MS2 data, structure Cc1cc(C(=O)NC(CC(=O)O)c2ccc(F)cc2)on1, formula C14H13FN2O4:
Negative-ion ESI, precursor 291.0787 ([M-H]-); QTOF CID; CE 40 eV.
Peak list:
95.0298 48
121.0459 100
125.0366 23
165.0367 18
